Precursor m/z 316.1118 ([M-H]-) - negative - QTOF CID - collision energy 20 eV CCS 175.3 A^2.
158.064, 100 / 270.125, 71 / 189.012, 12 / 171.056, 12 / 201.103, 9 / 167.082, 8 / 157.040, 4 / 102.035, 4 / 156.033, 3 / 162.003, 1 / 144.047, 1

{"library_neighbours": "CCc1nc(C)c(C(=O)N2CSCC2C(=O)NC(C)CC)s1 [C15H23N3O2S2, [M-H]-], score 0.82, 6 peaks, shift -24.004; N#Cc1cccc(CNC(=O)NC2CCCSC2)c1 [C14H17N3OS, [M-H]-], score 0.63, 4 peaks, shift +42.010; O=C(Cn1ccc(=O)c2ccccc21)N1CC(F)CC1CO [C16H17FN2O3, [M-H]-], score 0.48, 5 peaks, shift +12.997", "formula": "C16H19N3O2S", "precursor_ion": "C16H18N3O2S-", "fragments": "270.125 C15H16N3O2-; 189.012 C9H5N2OS-; 158.064 C7H12NOS-", "smiles": "CC(C)CNC(=O)C1CSCN1C(=O)c1cccc(C#N)c1"}
